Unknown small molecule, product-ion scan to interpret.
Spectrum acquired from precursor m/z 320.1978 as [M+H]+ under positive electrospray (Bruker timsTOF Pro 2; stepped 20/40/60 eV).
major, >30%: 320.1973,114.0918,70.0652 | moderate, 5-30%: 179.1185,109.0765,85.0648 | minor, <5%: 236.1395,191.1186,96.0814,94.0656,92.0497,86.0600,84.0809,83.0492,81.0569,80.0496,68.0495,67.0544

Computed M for [M+H]+: 320.1978 - 1.0073 = 319.1905
We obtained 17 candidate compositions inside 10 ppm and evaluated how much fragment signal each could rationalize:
C10H25N9OS +0.8 ppm, 98%
C17H25N3O3 +2.9 ppm, 99%
C11H26N7O2P +6.2 ppm, 99%
C10H22FN9O2 +7.8 ppm, 99%
Result: C17H25N3O3 (+2.9 ppm, RDBE 7). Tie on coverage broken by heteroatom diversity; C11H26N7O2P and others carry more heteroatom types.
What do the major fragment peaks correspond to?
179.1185 C10H15N2O+, loss of C7H11NO2
114.0918 C6H12NO+, loss of C11H14N2O2
109.0765 C6H9N2+, loss of C11H17NO3
85.0648 C5H9O+, loss of C12H17N3O2
70.0652 C4H8N+, loss of C13H18N2O3
Possible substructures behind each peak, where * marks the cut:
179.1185 *Nc1ccc(NC(=O)C(C)C)cc1
114.0918 *CNCC1CCCO1
109.0765 *Nc1ccc(N*)cc1
85.0648 *CC1CCCO1
Identified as 2-methyl-N-[4-(2-{[(oxolan-2-yl)methyl]amino}acetamido)phenyl]propanamide (C17H25N3O3); SMILES: O1CCCC1CNCC(=O)Nc1ccc(NC(=O)C(C)C)cc1
